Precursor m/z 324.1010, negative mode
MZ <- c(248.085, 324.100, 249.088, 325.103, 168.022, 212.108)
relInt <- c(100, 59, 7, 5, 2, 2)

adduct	[M-H]-
formula	C16H20ClNO4
fragments	248.085 C14H15ClNO-
groups	carboxylic acid, amide, methoxy, benzene ring, piperidine, aryl chloride
smiles	COCC1(C(=O)O)CCN(C(=O)c2ccc(C)c(Cl)c2)CC1
name	1-(3-chloro-4-methylbenzoyl)-4-(methoxymethyl)piperidine-4-carboxylic acid
instrument	Bruker timsTOF Pro 2
collision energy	20 eV
ccs	195.7
